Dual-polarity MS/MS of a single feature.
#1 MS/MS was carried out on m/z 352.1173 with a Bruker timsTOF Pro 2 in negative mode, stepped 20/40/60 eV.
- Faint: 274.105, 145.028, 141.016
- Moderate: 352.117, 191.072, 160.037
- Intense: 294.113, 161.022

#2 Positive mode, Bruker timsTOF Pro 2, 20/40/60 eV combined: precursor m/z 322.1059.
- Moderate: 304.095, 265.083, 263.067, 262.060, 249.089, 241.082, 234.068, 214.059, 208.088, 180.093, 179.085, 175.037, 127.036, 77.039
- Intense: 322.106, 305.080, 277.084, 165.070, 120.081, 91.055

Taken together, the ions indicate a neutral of 353.1246 from 352.1173 as [M-H]-, 353.1248 from 322.1059 as [M+H-CH3OH]+.
Q: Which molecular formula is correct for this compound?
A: C18H18F3NO3
Q: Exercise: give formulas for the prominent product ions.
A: from the [M+H-CH3OH]+ precursor, 305.080 C17H12F3O2+; 175.037 C8H6F3O+; 127.036 C7H5F2+; 120.081 C8H10N+; 91.055 C7H7+
Q: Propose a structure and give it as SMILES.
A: COCc1cccc(CNC(=O)COc2ccc(C(F)(F)F)cc2)c1
